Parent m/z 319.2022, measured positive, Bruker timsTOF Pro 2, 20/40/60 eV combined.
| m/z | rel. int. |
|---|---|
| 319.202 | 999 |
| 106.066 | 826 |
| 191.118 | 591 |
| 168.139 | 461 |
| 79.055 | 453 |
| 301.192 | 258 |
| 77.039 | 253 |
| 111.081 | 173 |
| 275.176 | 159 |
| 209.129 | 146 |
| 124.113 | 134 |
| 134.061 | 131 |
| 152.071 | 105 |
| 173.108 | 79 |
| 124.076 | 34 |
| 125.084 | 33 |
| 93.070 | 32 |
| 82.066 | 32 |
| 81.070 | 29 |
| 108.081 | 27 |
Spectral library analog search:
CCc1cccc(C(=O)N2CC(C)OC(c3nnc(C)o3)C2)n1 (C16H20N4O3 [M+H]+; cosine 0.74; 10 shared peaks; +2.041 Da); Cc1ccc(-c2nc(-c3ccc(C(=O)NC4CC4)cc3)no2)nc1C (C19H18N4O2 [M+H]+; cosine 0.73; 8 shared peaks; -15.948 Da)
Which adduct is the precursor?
[M+H]+
State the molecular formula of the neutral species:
C18H26N2O3
List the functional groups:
amide; pyridine; morpholine
Q: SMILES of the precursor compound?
CCc1cccc(C(=O)N2CC(C)OC3(CCOC(C)C3)C2)n1
